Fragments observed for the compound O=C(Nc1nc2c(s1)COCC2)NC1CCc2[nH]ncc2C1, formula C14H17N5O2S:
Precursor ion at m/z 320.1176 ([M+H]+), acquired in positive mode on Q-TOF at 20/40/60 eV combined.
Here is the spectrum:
[100.023,6] [121.078,3] [127.033,88] [129.029,4] [138.103,3] [157.044,100]
[164.083,10] [183.024,4] [320.118,17]
Collision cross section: 181.6
